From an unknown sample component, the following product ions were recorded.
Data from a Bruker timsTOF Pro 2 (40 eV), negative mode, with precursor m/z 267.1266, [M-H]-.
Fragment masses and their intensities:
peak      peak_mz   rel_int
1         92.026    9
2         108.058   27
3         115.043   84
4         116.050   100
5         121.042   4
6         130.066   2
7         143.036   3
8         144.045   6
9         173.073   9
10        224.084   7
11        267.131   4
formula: C15H16N4O
groups: amide, benzene ring, indole, imidazole
smiles: CN(Cc1nccn1C)C(=O)c1cc2ccccc2[nH]1
name: N-methyl-N-[(1-methyl-1H-imidazol-2-yl)methyl]-1H-indole-2-carboxamide
